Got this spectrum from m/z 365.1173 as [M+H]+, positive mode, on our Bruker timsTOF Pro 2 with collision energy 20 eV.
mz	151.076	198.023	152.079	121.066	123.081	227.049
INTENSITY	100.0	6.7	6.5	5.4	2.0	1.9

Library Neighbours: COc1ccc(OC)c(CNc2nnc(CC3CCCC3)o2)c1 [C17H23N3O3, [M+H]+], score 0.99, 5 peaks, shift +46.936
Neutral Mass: 364.1093
Candidate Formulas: C17H20N2O5S (+2.0 ppm), C13H19F2N4O4P (-3.2 ppm), C12H18F2N6O3S (-7.9 ppm); 124 CHNOPSFCl formulas within 10 ppm
Formula: C17H20N2O5S
Precursor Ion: C17H21N2O5S+
Smiles: COc1ccc(OC)c(CNC(=O)c2ccccc2NS(C)(=O)=O)c1
